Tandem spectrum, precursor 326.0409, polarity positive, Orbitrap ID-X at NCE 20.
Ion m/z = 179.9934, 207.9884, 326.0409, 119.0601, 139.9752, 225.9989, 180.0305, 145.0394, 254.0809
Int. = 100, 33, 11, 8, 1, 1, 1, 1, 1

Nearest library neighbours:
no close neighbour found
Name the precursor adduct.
[M+H]+
Which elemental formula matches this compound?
C16H11N3OS2
What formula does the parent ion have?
C16H12N3OS2+
What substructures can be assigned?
benzene ring; thiophene; thiazole
Proposed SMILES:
c1ccc(-c2noc(Cc3nc(-c4cccs4)cs3)n2)cc1
